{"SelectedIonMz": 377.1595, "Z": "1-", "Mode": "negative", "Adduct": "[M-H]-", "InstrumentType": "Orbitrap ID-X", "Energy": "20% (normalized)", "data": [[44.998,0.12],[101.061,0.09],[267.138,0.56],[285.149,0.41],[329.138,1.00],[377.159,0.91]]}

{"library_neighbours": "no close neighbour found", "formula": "C20H26O7", "fragments": "329.138 C19H21O5-, 285.149 C18H21O3-, 267.138 C18H19O2-", "class": "Lactones / Gamma butyrolactones", "smiles": "CC1CC2OCC3(O)CCC(O)C(C14CC(c1ccoc1)OC4=O)C23CO", "name": "challenge-201"}
